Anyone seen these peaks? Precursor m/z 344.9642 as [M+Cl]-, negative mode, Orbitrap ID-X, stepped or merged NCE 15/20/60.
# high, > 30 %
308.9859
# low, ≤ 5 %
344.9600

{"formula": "C10H12Cl2N2O3S", "class": "Benzene and substituted derivatives / Benzenesulfonamides", "smiles": "c1(S(=O)(=O)N(C)C)cc(NC(=O)CCl)ccc1Cl"}
